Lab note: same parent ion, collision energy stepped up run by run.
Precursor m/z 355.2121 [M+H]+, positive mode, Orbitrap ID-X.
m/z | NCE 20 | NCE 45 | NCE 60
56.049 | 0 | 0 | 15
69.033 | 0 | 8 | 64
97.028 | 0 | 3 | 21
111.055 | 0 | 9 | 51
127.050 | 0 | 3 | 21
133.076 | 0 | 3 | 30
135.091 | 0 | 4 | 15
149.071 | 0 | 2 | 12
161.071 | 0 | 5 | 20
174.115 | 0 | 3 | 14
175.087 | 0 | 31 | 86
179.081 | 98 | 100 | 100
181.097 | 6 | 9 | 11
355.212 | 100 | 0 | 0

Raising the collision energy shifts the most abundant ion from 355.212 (C20H27N4O2+) to 179.081 (C9H11N2O2+).
Question: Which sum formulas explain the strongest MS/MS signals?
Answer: 181.097 C9H13N2O2+, 179.081 C9H11N2O2+, 175.087 C10H11N2O+, 174.115 C11H14N2+, 161.071 C9H9N2O+, 149.071 C8H9N2O+, 135.091 C8H11N2+, 133.076 C8H9N2+
Question: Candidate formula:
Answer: C20H26N4O2
Question: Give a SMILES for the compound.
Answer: Cn1ccnc1C1OCCC1C(=O)N1CCCN(c2ccccc2)CC1
